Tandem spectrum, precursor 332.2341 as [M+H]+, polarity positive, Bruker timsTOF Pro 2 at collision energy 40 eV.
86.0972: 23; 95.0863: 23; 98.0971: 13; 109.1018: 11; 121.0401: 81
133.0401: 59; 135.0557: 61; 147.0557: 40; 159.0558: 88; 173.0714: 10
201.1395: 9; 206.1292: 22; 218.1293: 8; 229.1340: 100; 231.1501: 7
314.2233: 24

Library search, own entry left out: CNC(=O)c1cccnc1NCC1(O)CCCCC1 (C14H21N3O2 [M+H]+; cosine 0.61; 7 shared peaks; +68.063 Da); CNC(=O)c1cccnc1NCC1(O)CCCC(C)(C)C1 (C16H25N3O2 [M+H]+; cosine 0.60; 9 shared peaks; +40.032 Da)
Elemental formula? C19H29N3O2
Can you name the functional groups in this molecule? amide, alcohol, pyridine, piperidine
Structure, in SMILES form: O=C(c1cccnc1NCC1(O)CCCCCC1)N1CCCCC1
